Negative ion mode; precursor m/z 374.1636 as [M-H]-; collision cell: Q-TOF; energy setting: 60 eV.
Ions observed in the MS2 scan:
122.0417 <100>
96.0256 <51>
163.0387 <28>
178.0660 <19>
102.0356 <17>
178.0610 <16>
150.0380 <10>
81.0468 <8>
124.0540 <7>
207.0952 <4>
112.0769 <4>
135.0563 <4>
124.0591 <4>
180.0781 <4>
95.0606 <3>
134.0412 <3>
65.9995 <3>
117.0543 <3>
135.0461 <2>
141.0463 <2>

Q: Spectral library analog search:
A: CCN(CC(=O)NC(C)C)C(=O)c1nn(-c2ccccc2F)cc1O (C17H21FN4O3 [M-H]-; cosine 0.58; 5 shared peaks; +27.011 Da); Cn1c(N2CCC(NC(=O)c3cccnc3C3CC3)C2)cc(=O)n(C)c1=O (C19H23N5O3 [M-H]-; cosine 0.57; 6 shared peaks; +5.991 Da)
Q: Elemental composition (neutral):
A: C18H22FN5O3
Q: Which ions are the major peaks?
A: 207.0952 C11H12FN2O-; 180.0781 C8H10N3O2-; 178.0610 C8H8N3O2-; 150.0380 C8H5FNO-; 122.0417 C7H5FN-; 112.0769 C6H10NO-; 96.0256 C5H3FN-
Q: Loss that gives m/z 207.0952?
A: C7H9N3O2
Q: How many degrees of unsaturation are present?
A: 10
Q: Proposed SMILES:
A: Cn1c(N2CCC(NC(=O)CCc3cncc(F)c3)C2)cc(=O)n(C)c1=O
